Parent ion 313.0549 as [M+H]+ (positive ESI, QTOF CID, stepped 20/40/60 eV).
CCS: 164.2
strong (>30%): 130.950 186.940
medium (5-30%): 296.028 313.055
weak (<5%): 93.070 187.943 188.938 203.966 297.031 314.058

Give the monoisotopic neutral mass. 312.0473. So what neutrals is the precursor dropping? H3N (ammonia) to 296.028. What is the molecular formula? C13H17BrN2O2. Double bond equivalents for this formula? 6. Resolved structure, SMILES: Cc1cc(C(=O)N2CC(N)C3(CCC3)C2)oc1Br.
